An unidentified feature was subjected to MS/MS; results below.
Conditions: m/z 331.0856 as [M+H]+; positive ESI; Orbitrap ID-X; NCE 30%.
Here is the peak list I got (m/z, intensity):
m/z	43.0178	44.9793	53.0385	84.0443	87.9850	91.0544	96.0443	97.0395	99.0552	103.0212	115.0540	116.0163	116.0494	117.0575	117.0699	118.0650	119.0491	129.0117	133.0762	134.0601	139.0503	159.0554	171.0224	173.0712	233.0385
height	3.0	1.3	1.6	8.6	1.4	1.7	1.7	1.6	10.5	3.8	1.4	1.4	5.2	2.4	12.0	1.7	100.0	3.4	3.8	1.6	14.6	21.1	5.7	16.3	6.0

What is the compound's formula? C15H14N4O3S
Which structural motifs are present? amide, thioether, benzene ring
Any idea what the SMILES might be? Cc1cc(NC(=O)CSc2nnc(-c3ccccc3C)o2)no1
